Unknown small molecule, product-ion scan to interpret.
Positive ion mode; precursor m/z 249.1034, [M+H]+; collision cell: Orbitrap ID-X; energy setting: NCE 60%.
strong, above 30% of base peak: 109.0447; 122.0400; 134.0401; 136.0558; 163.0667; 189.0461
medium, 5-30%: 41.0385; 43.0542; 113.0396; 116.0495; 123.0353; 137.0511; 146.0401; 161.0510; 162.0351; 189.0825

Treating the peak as [M+H]+ leaves a neutral of 249.1034 - 1.0073 = 248.0961 Da.
Neutral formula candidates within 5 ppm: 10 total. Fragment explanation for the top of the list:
C13H13FN2O2 +0.1 ppm, 100%
C5H15ClF2N6O -1.1 ppm, 41%
C8H14ClFN6 +3.5 ppm, 41%
Fragment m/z 163.0667 (C9H8FN2+) is derivable from C13H13FN2O2 only; C8H14ClFN6 lacks the atoms for it.
Scoring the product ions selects C13H13FN2O2 (mass error +0.1 ppm, RDBE 8).
Annotated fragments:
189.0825 C11H10FN2+, loss of C2H4O2
189.0461 C10H6FN2O+, loss of C3H8O
163.0667 C9H8FN2+, loss of C4H6O2
146.0401 C9H5FN+, loss of C4H9NO2
109.0447 C7H6F+, loss of C6H8N2O2; fluorobenzyl
43.0542 C3H7+, loss of C10H7FN2O2
41.0385 C3H5+, loss of C10H9FN2O2
Rough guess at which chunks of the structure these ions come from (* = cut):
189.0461 *C(=O)c1cnn(-c2ccc(F)cc2)c1*
163.0667 *c1cnn(-c2ccc(F)cc2)c1*
ID: CC(C)c1c(C(=O)O)cnn1-c1ccc(F)cc1  FORMULA: C13H13FN2O2
